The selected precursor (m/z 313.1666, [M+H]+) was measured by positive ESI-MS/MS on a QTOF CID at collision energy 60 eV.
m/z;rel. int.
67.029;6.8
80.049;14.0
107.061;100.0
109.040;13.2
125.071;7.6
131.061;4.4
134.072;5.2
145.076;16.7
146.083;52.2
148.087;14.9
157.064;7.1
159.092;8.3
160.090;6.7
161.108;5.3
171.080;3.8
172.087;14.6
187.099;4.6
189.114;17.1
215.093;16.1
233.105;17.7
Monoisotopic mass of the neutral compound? 312.1586
Parent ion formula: C17H21N4O2+
Fragment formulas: 233.105 C11H13N4O2+, 189.114 C10H13N4+, 146.083 C9H10N2+, 145.076 C9H9N2+, 107.061 C6H7N2+
What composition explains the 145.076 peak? C9H9N2+
What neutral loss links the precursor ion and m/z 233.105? C6H8
Assigned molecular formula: C17H20N4O2
How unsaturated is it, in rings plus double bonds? 10
Which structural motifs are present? ester, pyrazole, pyrimidine
Connectivity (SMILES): Cc1cc(C)nc(-n2cc(C(=O)OC3(C4CC4)CC3)c(C)n2)n1
